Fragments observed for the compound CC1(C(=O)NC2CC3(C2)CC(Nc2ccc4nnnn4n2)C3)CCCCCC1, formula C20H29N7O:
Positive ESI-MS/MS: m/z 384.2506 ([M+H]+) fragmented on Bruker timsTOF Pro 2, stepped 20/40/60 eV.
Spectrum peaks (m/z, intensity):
strong (>30%): 69.070 [C5H9+] 111.117 [C8H15+] 201.114 384.251 [C20H30N7O+]
medium (5-30%): 77.039 [C6H5+] 91.054 [C7H7+] 93.070 [C7H9+] 108.081 [C7H10N+] 110.097 [C7H12N+] 135.067 156.139 [C9H18NO+] 248.202 [C16H26NO+]
